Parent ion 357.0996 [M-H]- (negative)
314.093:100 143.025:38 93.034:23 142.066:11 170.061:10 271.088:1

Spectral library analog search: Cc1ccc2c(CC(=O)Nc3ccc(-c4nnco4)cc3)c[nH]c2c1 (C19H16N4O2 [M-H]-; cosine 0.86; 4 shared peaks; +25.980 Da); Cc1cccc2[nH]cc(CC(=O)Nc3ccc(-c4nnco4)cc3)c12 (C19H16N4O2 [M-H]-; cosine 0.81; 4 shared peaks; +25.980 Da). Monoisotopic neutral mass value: 358.1066. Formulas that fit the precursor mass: C14H28Cl2N2S2 (-0.6 ppm), C20H14N4O3 (+0.8 ppm), C15H17F3N4OS (-1.8 ppm), C7H19ClF4N8S (-2.6 ppm), C10H21ClFN6O3P (-4.6 ppm); 105 CHNOPSFCl formulas within 10 ppm. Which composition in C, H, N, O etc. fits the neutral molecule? C20H14N4O3. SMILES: O=C(Nc1cccc(-c2nnco2)c1)c1ccc(Oc2ccccc2)nc1. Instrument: Bruker timsTOF Pro 2. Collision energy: 40 eV. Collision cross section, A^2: 193.9.
